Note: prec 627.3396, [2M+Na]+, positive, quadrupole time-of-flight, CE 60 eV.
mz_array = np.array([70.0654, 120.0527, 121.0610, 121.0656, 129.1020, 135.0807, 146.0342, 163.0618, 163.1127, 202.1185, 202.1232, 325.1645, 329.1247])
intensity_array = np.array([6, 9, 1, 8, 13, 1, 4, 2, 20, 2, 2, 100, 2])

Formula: C16H22N4O2
Smiles: COc1ccc(C(NC(=O)Nc2ccn(C)n2)C(C)C)cc1
